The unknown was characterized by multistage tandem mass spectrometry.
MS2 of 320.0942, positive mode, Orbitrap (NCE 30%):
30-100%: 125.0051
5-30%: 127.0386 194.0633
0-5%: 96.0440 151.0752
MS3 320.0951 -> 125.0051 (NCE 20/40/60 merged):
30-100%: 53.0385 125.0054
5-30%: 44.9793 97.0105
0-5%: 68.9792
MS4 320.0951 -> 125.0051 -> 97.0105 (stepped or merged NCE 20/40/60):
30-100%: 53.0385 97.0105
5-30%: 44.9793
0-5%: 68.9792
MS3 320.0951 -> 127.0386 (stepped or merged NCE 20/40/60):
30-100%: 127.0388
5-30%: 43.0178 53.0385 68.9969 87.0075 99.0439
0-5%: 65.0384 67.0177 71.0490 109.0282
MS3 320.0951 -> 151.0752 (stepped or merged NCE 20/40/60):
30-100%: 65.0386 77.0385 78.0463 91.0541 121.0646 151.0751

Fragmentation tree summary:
C16H18NO4S+ -(C10H13NO3)-> C6H5OS+ -(CO)-> C5H5S+
C16H18NO4S+ -(C10H11NOS)-> C6H7O3+
C16H18NO4S+ -(C7H7NO2S)-> C9H11O2+
What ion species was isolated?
[M+H]+
Q: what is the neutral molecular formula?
C16H17NO4S
Output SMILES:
Cc1cc(OC2CCN(C(=O)c3ccc(C)s3)C2)cc(=O)o1
